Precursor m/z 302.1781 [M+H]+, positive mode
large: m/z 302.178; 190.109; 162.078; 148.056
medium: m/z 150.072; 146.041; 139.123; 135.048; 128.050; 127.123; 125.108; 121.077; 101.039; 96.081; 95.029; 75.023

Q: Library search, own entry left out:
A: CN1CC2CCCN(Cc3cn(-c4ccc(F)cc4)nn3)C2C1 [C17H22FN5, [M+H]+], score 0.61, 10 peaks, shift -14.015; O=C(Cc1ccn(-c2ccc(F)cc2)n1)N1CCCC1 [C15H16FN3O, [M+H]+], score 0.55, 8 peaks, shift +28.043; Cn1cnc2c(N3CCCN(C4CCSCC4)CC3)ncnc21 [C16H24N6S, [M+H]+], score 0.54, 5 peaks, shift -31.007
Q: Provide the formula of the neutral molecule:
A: C16H20FN5
Q: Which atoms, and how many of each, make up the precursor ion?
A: C16H21FN5+
Q: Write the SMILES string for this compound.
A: CN1CC2CN(Cc3cn(-c4ccc(F)cc4)nn3)CC2C1
Q: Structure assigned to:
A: 4-{[(3aR,6aS)-5-methyl-octahydropyrrolo[3,4-c]pyrrol-2-yl]methyl}-1-(4-fluorophenyl)-1H-1,2,3-triazole
Q: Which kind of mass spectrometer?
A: Bruker timsTOF Pro 2
Q: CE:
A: 20/40/60 eV combined
Q: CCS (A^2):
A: 170.9
